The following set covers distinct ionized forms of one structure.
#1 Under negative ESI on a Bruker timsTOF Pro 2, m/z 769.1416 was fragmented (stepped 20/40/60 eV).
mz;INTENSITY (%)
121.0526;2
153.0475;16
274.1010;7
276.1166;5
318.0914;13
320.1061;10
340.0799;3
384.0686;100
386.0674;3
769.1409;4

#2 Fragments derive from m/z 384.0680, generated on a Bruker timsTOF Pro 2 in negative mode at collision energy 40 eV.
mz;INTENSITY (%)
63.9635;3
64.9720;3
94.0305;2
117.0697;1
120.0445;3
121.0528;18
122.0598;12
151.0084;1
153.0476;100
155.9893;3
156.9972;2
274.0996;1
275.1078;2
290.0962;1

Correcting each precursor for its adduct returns 385.0744 from 769.1416 as [2M-H]-; 385.0753 from 384.0680 as [M-H]-.
formula	C17H20ClNO5S
fragments	from the [2M-H]- precursor, 384.0686 C17H19ClNO5S-, 320.1061 C17H19ClNO3-, 276.1166 C16H19ClNO-, 274.1010 C16H17ClNO-, 153.0475 C9H10Cl-
smiles	CC(C)(C(=O)N1CC2(C1)C(C(=O)O)CCS2(=O)=O)c1cccc(Cl)c1
name	2-[2-(3-chlorophenyl)-2-methylpropanoyl]-5,5-dioxo-5lambda6-thia-2-azaspiro[3.4]octane-8-carboxylic acid
